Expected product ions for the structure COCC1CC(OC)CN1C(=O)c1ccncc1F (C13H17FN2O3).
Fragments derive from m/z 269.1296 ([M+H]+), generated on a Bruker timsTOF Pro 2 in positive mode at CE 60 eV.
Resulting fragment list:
+++ over 30%: [98.0405 [C5H5FN+], 97.0328 [C5H4FN+], 157.0767]
++ 5 to 30%: [80.0502, 156.0688 [C10H8N2+], 96.0246 [C5H3FN+], 145.0763 [C9H9N2+], 78.0339 [C5H4N+], 111.0483, 131.0611, 130.0656]
+ up to 5%: [124.0202 [C6H3FNO+], 126.0348 [C6H5FNO+], 79.0417 [C5H5N+], 70.0215, 100.0404 [C4H6NO2+], 155.0615 [C7H8FN2O+], 134.0463 [C7H6N2O+], 71.0495 [C4H7O+], 173.0719]
Collision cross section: 160.6
